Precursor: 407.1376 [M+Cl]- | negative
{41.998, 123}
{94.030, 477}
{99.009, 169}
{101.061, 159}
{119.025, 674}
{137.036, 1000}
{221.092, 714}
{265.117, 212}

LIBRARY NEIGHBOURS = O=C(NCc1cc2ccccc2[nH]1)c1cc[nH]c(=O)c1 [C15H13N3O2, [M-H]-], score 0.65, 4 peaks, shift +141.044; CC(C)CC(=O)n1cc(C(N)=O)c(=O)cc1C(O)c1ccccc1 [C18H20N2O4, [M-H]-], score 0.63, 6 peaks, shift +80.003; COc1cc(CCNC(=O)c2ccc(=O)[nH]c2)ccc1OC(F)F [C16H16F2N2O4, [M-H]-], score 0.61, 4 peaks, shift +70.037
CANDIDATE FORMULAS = C17H28ClF3O3 (+0.8 ppm), C20H24N2O5 (-0.9 ppm), C14H33N2O3PS2 (+3.2 ppm), C15H27F3N2O3S (-3.4 ppm); 36 CHNOPSFCl formulas within 5 ppm
FORMULA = C20H24N2O5
GROUPS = carboxylic acid; amide; alcohol; benzene ring; pyridine
SMILES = CC(C)CC(=O)NCCn1cc(C(=O)O)c(=O)cc1C(O)c1ccccc1
INSTRUMENT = Orbitrap ID-X, MSn scans merged into one pseudo-MS2
COLLISION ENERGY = stepped or merged NCE 20/30/40/60
